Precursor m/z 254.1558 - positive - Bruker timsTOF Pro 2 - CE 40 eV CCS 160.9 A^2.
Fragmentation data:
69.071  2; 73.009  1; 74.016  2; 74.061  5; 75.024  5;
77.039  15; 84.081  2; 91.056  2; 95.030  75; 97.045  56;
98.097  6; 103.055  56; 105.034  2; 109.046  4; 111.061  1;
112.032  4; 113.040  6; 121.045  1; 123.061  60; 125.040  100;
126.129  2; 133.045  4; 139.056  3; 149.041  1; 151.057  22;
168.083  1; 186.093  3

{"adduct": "[M+H]+", "neutral_mass": "253.1478", "formula": "C14H20FNO2", "smiles": "OC(CNC1CCCC1)COc1ccc(F)cc1"}
